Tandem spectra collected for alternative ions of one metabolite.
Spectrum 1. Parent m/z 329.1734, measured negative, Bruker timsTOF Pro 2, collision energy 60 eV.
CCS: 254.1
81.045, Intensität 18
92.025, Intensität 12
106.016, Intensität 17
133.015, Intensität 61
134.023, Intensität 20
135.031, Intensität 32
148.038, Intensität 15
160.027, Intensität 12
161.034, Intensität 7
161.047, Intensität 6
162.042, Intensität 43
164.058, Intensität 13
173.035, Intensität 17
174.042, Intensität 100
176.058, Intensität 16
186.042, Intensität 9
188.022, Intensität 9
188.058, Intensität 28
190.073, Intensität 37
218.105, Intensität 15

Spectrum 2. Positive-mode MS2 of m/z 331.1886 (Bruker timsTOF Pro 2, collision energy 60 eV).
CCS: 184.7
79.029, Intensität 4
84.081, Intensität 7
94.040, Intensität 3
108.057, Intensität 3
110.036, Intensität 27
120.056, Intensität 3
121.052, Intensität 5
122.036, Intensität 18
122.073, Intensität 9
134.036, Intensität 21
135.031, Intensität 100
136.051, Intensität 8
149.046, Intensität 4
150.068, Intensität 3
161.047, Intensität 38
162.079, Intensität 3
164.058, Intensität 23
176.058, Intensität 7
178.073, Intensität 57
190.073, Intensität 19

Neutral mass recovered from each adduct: 330.1807 from 329.1734 as [M-H]-; 330.1813 from 331.1886 as [M+H]+.
Identify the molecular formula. C16H22N6O2
Which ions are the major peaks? from the [M+H]+ precursor, 190.073 C8H8N5O+; 178.073 C7H8N5O+; 164.058 C6H6N5O+; 161.047 C7H5N4O+; 135.031 C5H3N4O+
In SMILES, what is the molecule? CC(C)(C)n1ncc2c(=O)[nH]c(N3CCN(C4CC4)C(=O)C3)nc21
